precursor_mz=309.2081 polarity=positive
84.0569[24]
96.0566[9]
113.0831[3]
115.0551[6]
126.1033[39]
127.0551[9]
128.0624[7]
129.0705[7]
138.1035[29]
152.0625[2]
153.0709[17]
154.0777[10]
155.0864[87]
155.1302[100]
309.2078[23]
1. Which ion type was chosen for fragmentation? [M+H]+
2. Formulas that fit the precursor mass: C19H24N4 (+2.4 ppm), C15H32O4S (-4.2 ppm), C15H30ClFN2O (-7.3 ppm), C16H30F2OS (+7.4 ppm), C17H34Cl2 (-9.5 ppm); 16 CHNOPSFCl formulas within 10 ppm
3. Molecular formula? C19H24N4
4. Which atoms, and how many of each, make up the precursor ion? C19H25N4+
5. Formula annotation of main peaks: 155.1302 C7H15N4+; 155.0864 C12H11+; 138.1035 C7H12N3+; 126.1033 C6H12N3+; 84.0569 C3H6N3+
6. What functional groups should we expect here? secondary amine; benzene ring
7. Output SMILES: CCCn1c(C)nnc1CNC(C)c1ccc2ccccc2c1
8. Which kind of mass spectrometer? Bruker timsTOF Pro 2
9. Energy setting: stepped 20/40/60 eV
10. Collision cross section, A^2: 169.6
